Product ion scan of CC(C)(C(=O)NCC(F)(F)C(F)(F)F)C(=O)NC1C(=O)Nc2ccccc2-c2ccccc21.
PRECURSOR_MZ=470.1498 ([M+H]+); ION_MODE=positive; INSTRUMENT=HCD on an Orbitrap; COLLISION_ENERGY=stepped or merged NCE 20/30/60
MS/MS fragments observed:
m/z 180.081 (I 1.000) "C13H10N+"
m/z 190.065 (I 0.183) "C14H8N+"
m/z 208.076 (I 0.090) "C14H10NO+"
m/z 251.082 (I 0.083) "C15H11N2O2+"
m/z 225.103 (I 0.079) "C14H13N2O+"
m/z 218.060 (I 0.063) "C15H8NO+"
m/z 207.092 (I 0.054) "C14H11N2+"
m/z 321.124 (I 0.040) "C19H17N2O3+"
m/z 470.149 (I 0.026) "C22H21F5N3O3+"
m/z 199.016 (I 0.024)
